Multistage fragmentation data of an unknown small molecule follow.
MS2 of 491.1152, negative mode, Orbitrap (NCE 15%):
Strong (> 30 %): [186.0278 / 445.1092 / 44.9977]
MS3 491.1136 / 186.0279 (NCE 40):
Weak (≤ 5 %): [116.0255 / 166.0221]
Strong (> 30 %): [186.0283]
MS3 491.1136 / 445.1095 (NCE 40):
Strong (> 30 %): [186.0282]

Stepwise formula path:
C23H16F5N4O3-, minus C16H13F2NO3 gives C7H3F3N3-
C23H16F5N4O3-, minus CH2O2 gives C22H14F5N4O-
{"adduct": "[M+HCOO]-", "formula": "C22H15F5N4O", "smiles": "O=C(NCc1ccc(F)cc1F)c1ccc(Cn2c(C(F)(F)F)nc3cccnc32)cc1", "name": "N-[(2,4-DIFLUOROPHENYL)METHYL]-4-{[2-(TRIFLUOROMETHYL)-3H-IMIDAZO[4,5-B]PYRIDIN-3-YL]METHYL}BENZAMIDE"}
